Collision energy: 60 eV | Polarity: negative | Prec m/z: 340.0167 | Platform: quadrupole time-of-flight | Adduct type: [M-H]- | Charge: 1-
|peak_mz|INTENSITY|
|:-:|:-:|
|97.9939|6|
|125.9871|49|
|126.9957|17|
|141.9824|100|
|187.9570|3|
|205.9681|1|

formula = C13H12ClN3O4S
smiles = c1ccc(NS(=O)(=O)c2cc(Cl)ccc2O)cc1NC(N)=O
